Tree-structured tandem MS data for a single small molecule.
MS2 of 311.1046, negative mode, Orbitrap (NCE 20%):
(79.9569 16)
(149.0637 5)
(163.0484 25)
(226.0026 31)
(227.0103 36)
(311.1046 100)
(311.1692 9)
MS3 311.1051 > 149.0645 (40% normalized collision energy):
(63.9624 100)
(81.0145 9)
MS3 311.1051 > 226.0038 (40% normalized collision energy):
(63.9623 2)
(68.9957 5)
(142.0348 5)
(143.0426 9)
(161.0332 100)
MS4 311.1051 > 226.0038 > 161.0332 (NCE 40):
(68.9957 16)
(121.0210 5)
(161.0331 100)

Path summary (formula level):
C12H18F3N2O2S- -(C6H5F3N2)-> C6H13O2S-
C12H18F3N2O2S- -(C6H13)-> C6H5F3N2O2S- -(HO2S)-> C6H4F3N2-
Which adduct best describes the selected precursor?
[M-H]-
Neutral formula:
C12H19F3N2O2S
Write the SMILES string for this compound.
CC(C)C(C)(C)S(=O)(=O)Cc1cc(C(F)(F)F)nn1C
